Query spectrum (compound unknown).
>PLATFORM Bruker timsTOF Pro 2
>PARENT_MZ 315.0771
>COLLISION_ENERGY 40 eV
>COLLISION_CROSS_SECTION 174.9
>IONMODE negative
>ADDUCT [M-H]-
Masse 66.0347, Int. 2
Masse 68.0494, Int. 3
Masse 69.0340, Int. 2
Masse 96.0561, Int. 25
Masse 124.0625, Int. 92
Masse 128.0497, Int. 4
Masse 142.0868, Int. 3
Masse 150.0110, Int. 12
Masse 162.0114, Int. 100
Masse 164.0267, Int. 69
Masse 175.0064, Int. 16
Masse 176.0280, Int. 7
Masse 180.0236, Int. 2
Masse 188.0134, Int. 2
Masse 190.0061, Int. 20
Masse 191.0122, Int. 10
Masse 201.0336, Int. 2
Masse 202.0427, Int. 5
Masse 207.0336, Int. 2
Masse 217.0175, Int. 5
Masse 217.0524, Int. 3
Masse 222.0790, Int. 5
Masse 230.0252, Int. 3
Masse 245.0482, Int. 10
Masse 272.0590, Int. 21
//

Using [M-H]-, the arithmetic 315.0771 + 1.0073 gives 316.0844 Da for M.
Taking C14H13ClN6O from the 71 candidates at 10 ppm (+1.4 ppm error, RDBE 11).
Formulas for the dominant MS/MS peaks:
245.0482 C13H10ClN2O-, loss of CH2N4
217.0175 C11H6ClN2O-, loss of C3H6N4
190.0061 C10H5ClNO-, loss of C4H7N5
176.0280 C10H7ClN-, loss of C4H5N5O
164.0267 C9H7ClN-, loss of C5H5N5O
162.0114 C9H5ClN-, loss of C5H7N5O
150.0110 C8H5ClN-, loss of C6H7N5O
128.0497 C9H6N-, loss of C5H6ClN5O
124.0625 C4H6N5-, loss of C10H6ClNO
Fragment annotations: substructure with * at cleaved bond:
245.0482 *C1(NC(=O)Cc2c[nH]c3cc(Cl)ccc23)CC1
190.0061 *C(=O)Cc1c[nH]c2cc(Cl)ccc12
164.0267 *Cc1c[nH]c2cc(Cl)ccc12
162.0114 *Cc1c[nH]c2cc(Cl)ccc12
What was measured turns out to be n1n[nH]c(C2(NC(=O)Cc3c[nH]c4cc(Cl)ccc34)CC2)n1, i.e. C14H13ClN6O.
